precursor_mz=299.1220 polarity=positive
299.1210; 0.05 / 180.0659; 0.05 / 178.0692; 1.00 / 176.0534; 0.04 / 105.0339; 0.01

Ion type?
[M+H]+
What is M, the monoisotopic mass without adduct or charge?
298.1140
Formulas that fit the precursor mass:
C17H18N2OS (+2.5 ppm), C15H20FO3P (+4.4 ppm), C14H16F2N2O3 (+6.1 ppm), C11H18ClF3N4 (-8.3 ppm), C8H17F2N6O2P (+9.6 ppm); 38 CHNOPSFCl formulas within 10 ppm
Based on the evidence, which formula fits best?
C17H18N2OS
Which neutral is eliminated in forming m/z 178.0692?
C7H7NO
Elucidated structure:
c1ccccc1C(=O)NC(c1nc(C2CC2)cs1)C1CC1
MS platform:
Bruker timsTOF Pro 2
Which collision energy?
20 eV
Collision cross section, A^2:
171.3
